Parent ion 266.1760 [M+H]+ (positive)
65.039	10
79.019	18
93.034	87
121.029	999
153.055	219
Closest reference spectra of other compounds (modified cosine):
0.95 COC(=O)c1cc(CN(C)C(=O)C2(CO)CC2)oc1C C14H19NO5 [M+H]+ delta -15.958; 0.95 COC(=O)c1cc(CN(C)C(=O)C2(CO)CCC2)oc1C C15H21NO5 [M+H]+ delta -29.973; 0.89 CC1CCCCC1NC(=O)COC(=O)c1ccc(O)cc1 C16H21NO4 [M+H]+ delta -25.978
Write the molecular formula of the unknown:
C15H23NO3
Major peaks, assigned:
153.055 C8H9O3+, 121.029 C7H5O2+, 93.034 C6H5O+
Ring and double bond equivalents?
5
Annotated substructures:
ester, methoxy, tertiary amine, furan
Output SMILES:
COC(=O)c1cc(CN(C)C2CCCCC2)oc1C
Instrument:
Bruker timsTOF Pro 2
Energy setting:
40 eV
CCS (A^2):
168.9
